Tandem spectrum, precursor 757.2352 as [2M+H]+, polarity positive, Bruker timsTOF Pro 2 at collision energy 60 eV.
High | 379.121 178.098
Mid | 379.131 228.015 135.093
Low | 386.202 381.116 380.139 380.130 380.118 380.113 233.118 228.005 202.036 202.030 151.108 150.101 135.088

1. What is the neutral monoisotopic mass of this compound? 378.1150
2. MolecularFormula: C20H18N4O2S
3. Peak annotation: 178.098 C9H12N3O+, 135.093 C8H11N2+
4. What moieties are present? amide, benzene ring, piperidine, furan, imidazole, thiazole
5. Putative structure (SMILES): O=C(c1ccc(-c2nc3ccccc3s2)o1)N1CCC(c2c[nH]cn2)CC1
